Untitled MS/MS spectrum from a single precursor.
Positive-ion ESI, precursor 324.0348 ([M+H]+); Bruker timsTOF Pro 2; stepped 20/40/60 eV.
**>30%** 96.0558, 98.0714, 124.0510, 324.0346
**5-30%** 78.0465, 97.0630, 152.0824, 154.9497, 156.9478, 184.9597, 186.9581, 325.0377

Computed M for [M+H]+: 324.0348 - 1.0073 = 323.0275
Allowing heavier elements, C13H14BrN3O2 fits at +1.8 ppm (RDBE 8).
Interpreting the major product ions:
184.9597 C7H6BrO+, loss of C6H9N3O
152.0824 C7H10N3O+, loss of C6H5BrO
124.0510 C5H6N3O+, loss of C8H9BrO
98.0714 C4H8N3+, loss of C9H7BrO2
96.0558 C4H6N3+, loss of C9H9BrO2
Fragments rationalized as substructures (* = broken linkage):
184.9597 *COc1ccc(Br)cc1
152.0824 *CCC(=O)Nc1cnn(C)c1
124.0510 *C(=O)Nc1cnn(C)c1
98.0714 *Nc1cnn(C)c1
Conclusion: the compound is Cn1cc(NC(=O)CCOc2ccc(Br)cc2)cn1, formula C13H14BrN3O2.
